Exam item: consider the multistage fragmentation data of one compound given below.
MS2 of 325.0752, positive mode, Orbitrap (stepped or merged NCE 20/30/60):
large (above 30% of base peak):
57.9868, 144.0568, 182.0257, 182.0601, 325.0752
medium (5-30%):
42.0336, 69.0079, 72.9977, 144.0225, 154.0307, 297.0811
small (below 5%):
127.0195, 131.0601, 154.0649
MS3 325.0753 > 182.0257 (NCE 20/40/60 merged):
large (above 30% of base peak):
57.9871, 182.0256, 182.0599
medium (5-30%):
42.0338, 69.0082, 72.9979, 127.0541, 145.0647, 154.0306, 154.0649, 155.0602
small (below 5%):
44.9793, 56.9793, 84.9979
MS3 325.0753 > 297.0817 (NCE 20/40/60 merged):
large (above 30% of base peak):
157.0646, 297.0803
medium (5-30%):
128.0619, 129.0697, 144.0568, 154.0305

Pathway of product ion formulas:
C16H13N4O2S+ -(C10H7O)-> C6H6N4OS+
C16H13N4O2S+ -(CO)-> C15H13N4OS+
Ionization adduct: [M+H]+
Molecular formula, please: C16H12N4O2S
Q: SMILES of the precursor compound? Cc1nnc2sc(COc3ccc4ccccc4c3)nn2c1=O
Proposed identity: 3-methyl-7-[(2-naphthyloxy)methyl]-4H-[1,3,4]thiadiazolo[2,3-c][1,2,4]triazin-4-one
